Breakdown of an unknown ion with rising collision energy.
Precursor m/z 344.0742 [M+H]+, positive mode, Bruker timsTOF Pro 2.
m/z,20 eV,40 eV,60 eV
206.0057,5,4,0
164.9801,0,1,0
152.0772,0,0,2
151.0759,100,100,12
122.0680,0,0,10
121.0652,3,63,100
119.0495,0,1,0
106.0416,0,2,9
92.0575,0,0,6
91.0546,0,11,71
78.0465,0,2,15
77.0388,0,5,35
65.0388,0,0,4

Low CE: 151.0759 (C9H11O2+) most intense. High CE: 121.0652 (C8H9O+) most intense.
Q: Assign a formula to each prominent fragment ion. 151.0759 C9H11O2+, 121.0652 C8H9O+, 91.0546 C7H7+, 78.0465 C6H6+, 77.0388 C6H5+
Give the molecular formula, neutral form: C13H17N3O4S2
Putative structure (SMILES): COc1ccc(CN(C)c2ncc(S(N)(=O)=O)s2)c(OC)c1
